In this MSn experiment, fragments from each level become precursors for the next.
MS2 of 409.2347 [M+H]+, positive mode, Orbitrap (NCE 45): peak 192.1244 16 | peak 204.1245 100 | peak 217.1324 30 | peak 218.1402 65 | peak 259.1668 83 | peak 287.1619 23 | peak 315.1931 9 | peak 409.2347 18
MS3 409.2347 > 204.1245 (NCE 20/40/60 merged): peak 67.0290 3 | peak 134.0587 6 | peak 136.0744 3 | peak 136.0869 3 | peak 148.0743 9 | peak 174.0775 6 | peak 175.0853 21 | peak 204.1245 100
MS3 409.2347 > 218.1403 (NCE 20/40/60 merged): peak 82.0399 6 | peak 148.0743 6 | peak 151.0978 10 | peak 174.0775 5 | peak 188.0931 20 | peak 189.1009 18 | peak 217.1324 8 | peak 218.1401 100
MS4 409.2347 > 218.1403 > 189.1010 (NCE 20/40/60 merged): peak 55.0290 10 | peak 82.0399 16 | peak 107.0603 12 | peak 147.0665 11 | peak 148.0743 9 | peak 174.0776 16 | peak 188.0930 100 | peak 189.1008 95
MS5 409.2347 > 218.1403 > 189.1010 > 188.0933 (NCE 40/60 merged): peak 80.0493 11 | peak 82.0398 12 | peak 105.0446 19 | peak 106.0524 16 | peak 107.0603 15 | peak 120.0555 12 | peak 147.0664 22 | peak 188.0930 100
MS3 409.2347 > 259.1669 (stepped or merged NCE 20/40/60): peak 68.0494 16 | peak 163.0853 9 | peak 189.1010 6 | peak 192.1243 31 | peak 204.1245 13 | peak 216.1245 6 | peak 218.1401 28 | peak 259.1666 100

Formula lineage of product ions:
C22H29N6O2+ -(C12H15NO2)-> C10H14N5+
C22H29N6O2+ -(C11H13NO2)-> C11H16N5+ -(C2H5)-> C9H11N5+ -(H)-> C9H10N5+
C22H29N6O2+ -(C9H10O2)-> C13H19N6+
formula	C22H28N6O2
smiles	CCCc1cc(N2CCN(C(=O)C(C)Oc3ccccc3)CC2)nc2nnc(C)n12
name	1-(4-{3-METHYL-5-PROPYL-[1,2,4]TRIAZOLO[4,3-A]PYRIMIDIN-7-YL}PIPERAZIN-1-YL)-2-PHENOXYPROPAN-1-ONE
